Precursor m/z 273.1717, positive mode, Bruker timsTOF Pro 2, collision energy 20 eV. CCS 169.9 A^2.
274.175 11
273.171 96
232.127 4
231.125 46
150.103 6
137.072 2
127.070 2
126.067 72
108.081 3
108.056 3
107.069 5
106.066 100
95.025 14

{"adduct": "[M+H]+", "neutral_mass": "272.1637", "formula": "C15H20N4O", "precursor_ion": "C15H21N4O+", "neutral_losses": "C3H6 (propene) to 231.125", "groups": "amide; pyridine; pyrazole", "name": "N-methyl-1-(propan-2-yl)-N-[1-(pyridin-3-yl)ethyl]-1H-pyrazole-5-carboxamide", "smiles": "CC(c1cccnc1)N(C)C(=O)c1ccnn1C(C)C"}
